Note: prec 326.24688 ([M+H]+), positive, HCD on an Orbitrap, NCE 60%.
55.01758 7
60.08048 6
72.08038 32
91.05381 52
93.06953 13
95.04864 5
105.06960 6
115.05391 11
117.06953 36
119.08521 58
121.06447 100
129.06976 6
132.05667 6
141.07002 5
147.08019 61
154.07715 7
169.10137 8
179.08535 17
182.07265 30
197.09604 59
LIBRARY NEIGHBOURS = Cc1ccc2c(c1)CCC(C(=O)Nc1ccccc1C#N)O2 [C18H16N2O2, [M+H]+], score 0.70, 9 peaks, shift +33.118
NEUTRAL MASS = 325.2406
CANDIDATE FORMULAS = C17H31F4N (+1.0 ppm), C22H31NO (-3.0 ppm), C14H33ClFN5 (-3.8 ppm); 5 CHNOPSFCl formulas within 5 ppm
FORMULA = C22H31NO
DIAGNOSTIC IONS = 91.05381 = benzyl/tropylium
CLASS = Benzene and substituted derivatives / Diphenylmethanes
GROUPS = phenol; tertiary amine; benzene ring
SMILES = Cc1ccc(O)c(C(CCN(C(C)C)C(C)C)c2ccccc2)c1
NAME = tolterodine
